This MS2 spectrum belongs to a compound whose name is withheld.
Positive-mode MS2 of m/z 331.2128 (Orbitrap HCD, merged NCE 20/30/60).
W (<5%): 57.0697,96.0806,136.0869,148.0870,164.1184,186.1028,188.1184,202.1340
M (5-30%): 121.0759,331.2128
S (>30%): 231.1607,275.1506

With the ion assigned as [M+H]+, the free molecule has mass 331.2128 - 1.0073 = 330.2055.
With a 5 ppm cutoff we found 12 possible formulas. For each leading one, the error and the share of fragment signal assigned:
C18H26N4O2 -0.2 ppm, 100%
C9H28FN8O2P -0.5 ppm, 90%
C11H26N10S -2.2 ppm, 53%
C11H23FN10O +4.5 ppm, 55%
The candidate C18H26N4O2 wins on explained fragment intensity; error -0.2 ppm, RDBE 8.
Assigned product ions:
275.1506 C14H19N4O2+, loss of butene (C4H8)
231.1607 C13H19N4+, loss of C5H8O2 (Boc group as isobutene + CO2)
188.1184 C11H14N3+, loss of C7H13NO2
164.1184 C9H14N3+, loss of C9H13NO2
148.0870 C8H10N3+, loss of C10H17NO2
121.0759 C7H9N2+, loss of C11H18N2O2
96.0806 C6H10N+, loss of C12H17N3O2
Confirmed: CC(C)(C)OC(=O)N1CC2CN(c3cc4c(nn3)CCC4)CC2C1 (C18H26N4O2).
